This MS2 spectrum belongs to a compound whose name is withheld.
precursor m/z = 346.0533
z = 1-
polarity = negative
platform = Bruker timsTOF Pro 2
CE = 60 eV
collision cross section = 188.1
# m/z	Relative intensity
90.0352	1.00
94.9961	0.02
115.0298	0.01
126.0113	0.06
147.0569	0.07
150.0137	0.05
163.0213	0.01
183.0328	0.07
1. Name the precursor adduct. [M-H]-
2. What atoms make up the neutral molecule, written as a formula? C15H14ClN5OS
3. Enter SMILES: CNC(=O)c1ccc(Cl)c(NCc2nc(-c3cccs3)n[nH]2)c1
